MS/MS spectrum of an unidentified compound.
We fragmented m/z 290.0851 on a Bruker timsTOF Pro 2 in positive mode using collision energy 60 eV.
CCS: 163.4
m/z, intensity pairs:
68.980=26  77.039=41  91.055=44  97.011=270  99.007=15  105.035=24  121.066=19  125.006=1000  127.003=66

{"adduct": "[M+H]+", "formula": "C15H15NO3S", "smiles": "COC(=O)C(NC(=O)c1ccc(C)s1)c1ccccc1", "name": "methyl 2-[(5-methylthiophen-2-yl)formamido]-2-phenylacetate"}
